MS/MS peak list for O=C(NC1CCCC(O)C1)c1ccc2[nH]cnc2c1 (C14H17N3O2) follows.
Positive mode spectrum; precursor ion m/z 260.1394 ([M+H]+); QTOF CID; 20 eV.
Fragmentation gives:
strong (over 30%): 145.0402, 260.1402 | medium (5 to 30%): 162.0666, 163.0507, 242.1293 | weak (up to 5%): 98.0967
